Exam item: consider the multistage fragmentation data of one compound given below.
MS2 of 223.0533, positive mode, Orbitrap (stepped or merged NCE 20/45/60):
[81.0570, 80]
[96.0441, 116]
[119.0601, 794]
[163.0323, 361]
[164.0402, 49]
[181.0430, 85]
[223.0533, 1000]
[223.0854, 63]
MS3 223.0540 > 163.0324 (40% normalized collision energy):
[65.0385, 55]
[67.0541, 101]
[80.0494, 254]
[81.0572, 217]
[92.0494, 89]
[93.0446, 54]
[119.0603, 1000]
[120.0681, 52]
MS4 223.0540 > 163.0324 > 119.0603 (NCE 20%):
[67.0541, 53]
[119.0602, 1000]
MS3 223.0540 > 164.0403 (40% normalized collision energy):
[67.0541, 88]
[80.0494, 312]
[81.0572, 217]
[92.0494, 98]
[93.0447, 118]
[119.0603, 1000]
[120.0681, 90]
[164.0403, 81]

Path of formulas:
C10H11N2O2S+ -(C2H4O2)-> C8H7N2S+ -(CS)-> C7H7N2+
C10H11N2O2S+ -(C2H3O2)-> C8H8N2S+
1. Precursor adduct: [M+H]+
2. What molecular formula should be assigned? C10H10N2O2S
3. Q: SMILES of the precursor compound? c1c(C)nc2sc(C(=O)O)c(N)c2c1C
